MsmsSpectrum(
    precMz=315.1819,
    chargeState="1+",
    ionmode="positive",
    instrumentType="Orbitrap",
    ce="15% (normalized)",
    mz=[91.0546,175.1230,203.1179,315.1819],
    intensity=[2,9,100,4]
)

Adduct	[M+H]+
Formula	C17H22N4O2
Precursor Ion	C17H23N4O2+
Rdbe	9
Smiles	CC(C)c1noc(CN2CCN(Cc3ccccc3)C(=O)C2)n1
